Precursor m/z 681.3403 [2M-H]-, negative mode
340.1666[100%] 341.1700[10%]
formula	C19H23N3O3
instrument	Bruker timsTOF Pro 2
collision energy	20 eV
ccs	254.8
